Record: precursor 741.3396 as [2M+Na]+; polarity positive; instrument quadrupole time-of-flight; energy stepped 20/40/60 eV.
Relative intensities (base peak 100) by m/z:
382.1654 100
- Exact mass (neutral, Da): 359.1758
- Molecular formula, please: C18H22FN5O2
- Fragmentation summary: 382.1654 C18H22FN5NaO2+
